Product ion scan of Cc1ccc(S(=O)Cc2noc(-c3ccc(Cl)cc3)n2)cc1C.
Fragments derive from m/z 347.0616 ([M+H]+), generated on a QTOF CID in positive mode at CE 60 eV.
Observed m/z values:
75.023 86
91.055 296
105.070 75
106.078 110
111.000 946
138.995 999
Collision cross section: 178.4
